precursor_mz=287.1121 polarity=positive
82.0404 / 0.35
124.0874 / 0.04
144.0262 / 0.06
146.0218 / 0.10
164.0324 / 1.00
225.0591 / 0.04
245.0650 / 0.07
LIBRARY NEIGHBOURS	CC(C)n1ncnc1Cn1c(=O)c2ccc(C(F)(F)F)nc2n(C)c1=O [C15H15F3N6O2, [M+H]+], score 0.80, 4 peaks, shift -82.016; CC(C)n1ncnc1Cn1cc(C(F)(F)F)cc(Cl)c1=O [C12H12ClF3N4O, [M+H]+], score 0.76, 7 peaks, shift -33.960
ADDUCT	[M+H]+
FORMULA	C12H13F3N4O
NAME	1-{[1-(propan-2-yl)-1H-1,2,4-triazol-5-yl]methyl}-5-(trifluoromethyl)-1,2-dihydropyridin-2-one
SMILES	c1(Cn2cc(C(F)(F)F)ccc2=O)ncnn1C(C)C
INSTRUMENT	Bruker timsTOF Pro 2
COLLISION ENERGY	40 eV
CCS	158.3
